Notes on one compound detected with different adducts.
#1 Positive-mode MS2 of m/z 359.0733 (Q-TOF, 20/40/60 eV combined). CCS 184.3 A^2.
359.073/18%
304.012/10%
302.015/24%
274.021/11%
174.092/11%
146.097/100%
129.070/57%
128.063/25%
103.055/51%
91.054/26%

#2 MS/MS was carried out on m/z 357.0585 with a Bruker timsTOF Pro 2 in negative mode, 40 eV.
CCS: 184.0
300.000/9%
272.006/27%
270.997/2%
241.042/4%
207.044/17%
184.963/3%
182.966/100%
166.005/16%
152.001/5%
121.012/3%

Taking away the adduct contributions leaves 358.0660 from 359.0733 as [M+H]+; 358.0658 from 357.0585 as [M-H]-.
What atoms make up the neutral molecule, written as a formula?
C17H15ClN4OS
Assign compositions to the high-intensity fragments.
from the [M+H]+ precursor, 302.015 C14H9ClN3OS+, 174.092 C11H12NO+, 146.097 C10H12N+, 103.055 C8H7+, 91.054 C7H7+
Structure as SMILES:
c1(SC(C(=O)NC2CC2)c2ccccc2)nc2ncc(Cl)cc2[nH]1
